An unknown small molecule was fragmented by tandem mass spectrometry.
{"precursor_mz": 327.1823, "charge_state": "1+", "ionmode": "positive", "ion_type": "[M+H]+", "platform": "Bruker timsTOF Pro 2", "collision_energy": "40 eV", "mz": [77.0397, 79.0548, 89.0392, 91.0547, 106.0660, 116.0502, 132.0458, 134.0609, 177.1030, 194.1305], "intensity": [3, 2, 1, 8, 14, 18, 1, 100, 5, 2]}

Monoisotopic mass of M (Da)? 326.1743
What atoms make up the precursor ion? C18H23N4O2+
Major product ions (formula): 177.1030 C10H13N2O+, 134.0609 C8H8NO+, 116.0502 C8H6N+, 106.0660 C7H8N+, 91.0547 C7H7+
Which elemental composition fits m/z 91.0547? C7H7+
Single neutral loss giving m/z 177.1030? C8H10N2O
Are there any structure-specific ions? 77.0397 = phenyl
Which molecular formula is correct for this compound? C18H22N4O2
What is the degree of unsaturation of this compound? 10
Key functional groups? amide; aniline nitrogen; benzene ring; pyridine; morpholine
Tentative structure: C1CN(c2cccc(CNC(=O)c3ccccc3NC)n2)CCO1
